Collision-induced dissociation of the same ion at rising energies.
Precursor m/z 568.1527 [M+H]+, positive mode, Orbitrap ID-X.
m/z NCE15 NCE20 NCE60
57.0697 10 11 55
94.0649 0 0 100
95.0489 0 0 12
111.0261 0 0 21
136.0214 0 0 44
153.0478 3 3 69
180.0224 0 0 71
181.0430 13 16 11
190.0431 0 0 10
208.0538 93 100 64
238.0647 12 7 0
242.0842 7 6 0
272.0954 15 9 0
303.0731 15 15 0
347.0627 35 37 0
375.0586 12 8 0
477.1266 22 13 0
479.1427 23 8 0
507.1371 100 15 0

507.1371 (C22H27N4O6S2+) rules the low-energy spectrum, and 94.0649 (C6H8N+) rules the high-energy one.
Question: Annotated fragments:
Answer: 507.1371 C22H27N4O6S2+; 479.1427 C21H27N4O5S2+; 477.1266 C21H25N4O5S2+; 375.0586 C16H15N4O3S2+; 347.0627 C15H15N4O2S2+; 303.0731 C14H15N4S2+; 272.0954 C12H18NO4S+; 238.0647 C10H12N3O2S+
Question: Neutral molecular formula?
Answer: C23H29N5O8S2
Question: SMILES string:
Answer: CCC=C(C(=O)NC1C(=O)N2C(C(=O)OCOC(=O)C(C)(C)C)=C(COC(N)=O)CSC12)c1csc(N)n1
Question: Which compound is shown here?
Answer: Cefcapene pivoxil
